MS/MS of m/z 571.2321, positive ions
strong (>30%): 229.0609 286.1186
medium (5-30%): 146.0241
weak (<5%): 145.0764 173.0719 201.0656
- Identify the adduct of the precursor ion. [2M+H]+
- What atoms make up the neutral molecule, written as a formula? C15H15N3O3
- Which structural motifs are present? amide; benzene ring
- Annotated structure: Cc1cc(C(=O)Nc2cccc(C(=O)NC3CC3)c2)no1
- MS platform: Bruker timsTOF Pro 2
- Which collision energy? stepped 20/40/60 eV
- CCS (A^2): 234.1
